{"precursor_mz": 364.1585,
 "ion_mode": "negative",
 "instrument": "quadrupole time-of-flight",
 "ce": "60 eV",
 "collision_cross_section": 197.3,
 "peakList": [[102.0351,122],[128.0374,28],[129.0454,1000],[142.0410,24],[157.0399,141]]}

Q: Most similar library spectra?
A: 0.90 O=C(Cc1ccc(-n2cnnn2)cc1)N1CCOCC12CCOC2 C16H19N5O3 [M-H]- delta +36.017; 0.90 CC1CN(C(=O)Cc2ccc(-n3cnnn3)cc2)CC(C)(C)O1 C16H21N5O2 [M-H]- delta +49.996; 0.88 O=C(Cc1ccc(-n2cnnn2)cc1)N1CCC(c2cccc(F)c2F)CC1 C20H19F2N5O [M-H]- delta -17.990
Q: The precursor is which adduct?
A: [M-H]-
Q: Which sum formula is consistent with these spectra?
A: C20H20FN5O
Q: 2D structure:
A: CC1(c2cccc(F)c2)CCN(C(=O)Cc2ccc(-n3cnnn3)cc2)C1
